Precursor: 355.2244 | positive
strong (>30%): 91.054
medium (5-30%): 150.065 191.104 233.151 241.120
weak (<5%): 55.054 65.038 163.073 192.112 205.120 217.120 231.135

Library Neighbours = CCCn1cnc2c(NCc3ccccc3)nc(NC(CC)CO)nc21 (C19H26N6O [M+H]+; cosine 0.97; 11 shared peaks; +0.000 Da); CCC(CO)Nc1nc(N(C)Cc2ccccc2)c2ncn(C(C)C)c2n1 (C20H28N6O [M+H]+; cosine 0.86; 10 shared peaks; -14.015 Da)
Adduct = [M+H]+
Neutral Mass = 354.2168
Formula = C19H26N6O
Np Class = Alkaloids / Pseudoalkaloids / Phenylalanine-derived alkaloids
Groups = alcohol, benzene ring, imidazole, pyrimidine
Smiles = n1c(NC(CC)CO)nc2c(ncn2C(C)C)c1NCc1ccccc1
Name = roscovitine
Reported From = Ophioparma ventosa
Instrument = Orbitrap ID-X
Collision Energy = NCE 60
